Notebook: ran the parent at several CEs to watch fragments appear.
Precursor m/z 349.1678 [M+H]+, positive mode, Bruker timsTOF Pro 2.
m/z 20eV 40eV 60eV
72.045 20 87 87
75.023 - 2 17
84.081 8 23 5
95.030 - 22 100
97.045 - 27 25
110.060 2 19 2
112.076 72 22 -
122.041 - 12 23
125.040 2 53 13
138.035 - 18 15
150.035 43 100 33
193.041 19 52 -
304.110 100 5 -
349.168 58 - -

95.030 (C6H4F+) becomes the base peak at high energy, while 304.110 (C15H15FN3O3+) holds that role at low energy.
Formula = C17H21FN4O3
Smiles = n1c(COc2cccc(F)c2)noc1C1CCN(C(=O)N(C)C)CC1
